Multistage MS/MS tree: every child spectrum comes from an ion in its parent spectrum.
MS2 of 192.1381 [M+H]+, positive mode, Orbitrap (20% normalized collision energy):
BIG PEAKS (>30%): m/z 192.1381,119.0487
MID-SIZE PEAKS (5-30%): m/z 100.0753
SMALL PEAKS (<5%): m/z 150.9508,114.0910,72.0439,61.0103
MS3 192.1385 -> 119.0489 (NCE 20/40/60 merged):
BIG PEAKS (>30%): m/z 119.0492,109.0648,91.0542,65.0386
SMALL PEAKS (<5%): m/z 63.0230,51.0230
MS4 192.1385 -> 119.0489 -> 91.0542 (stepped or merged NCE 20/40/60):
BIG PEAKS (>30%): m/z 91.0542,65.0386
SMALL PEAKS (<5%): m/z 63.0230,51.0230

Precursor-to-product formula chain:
C12H18NO+ -(C4H11N)-> C8H7O+ -(CO)-> C7H7+
1. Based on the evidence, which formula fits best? C12H17NO
2. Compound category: Toluenes
3. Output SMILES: CCN(CC)C(=O)c1cccc(C)c1
4. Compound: Diethyltoluamide
